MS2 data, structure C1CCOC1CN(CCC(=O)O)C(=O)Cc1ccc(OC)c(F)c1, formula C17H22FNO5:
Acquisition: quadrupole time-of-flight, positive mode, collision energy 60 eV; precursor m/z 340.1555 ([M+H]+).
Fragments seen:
Large, > 30 %: [139.0560]
Medium, 5–30 %: [70.0655 / 77.0387 / 85.0648 / 96.0376 / 96.0816 / 105.0337 / 109.0451 / 114.0919]
Small, ≤ 5 %: [67.0543 / 68.0494 / 83.0492 / 91.0548 / 124.0324]
Collision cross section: 178.3
